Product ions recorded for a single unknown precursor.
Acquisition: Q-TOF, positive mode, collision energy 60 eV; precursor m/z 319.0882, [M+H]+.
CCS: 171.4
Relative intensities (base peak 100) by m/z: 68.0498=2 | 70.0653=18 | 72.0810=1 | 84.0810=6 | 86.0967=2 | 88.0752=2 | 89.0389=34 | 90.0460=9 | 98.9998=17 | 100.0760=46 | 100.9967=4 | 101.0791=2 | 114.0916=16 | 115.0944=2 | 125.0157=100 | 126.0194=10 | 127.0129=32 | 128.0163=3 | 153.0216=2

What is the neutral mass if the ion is [M+H]+? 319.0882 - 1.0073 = 318.0809 Da.
Formula: C13H19ClN2O3S, +1.4 ppm, RDBE 5 (one of 76 candidates at 10 ppm).
Fragment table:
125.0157 C7H6Cl+, loss of C6H14N2O3S; chlorobenzyl
114.0916 C6H12NO+, loss of C7H8ClNO2S
100.0760 C5H10NO+, loss of C8H10ClNO2S; methylene-morpholinium
89.0389 C7H5+, loss of C6H15ClN2O3S
84.0810 C5H10N+, loss of C8H10ClNO3S
70.0653 C4H8N+, loss of C9H12ClNO3S
Putative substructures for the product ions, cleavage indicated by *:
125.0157 *c1ccc(Cl)c(C)c1
114.0916 *CCN1CCOCC1
100.0760 *CN1CCOCC1
89.0389 *c1ccc(*)c(C)c1
This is 4-chloro-3-methyl-N-[2-(morpholin-4-yl)ethyl]benzene-1-sulfonamide (C13H19ClN2O3S): Cc1cc(S(=O)(=O)NCCN2CCOCC2)ccc1Cl
